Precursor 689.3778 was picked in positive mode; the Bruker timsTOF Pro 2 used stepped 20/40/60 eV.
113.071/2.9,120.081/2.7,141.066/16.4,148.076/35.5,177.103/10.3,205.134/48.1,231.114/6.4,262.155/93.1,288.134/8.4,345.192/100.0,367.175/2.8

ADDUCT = [2M+H]+
FORMULA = C18H24N4O3
FRAGMENTS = 345.192 C18H25N4O3+; 288.134 C15H18N3O3+; 262.155 C14H20N3O2+; 231.114 C13H15N2O2+; 205.134 C12H17N2O+; 177.103 C10H13N2O+; 148.076 C9H10NO+; 141.066 C6H9N2O2+
NAME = 4-({N-cyclopropyl-2-[(cyclopropylcarbamoyl)amino]acetamido}methyl)-N-methylbenzamide
SMILES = C1CC1NC(=O)NCC(=O)N(Cc1ccc(C(=O)NC)cc1)C1CC1
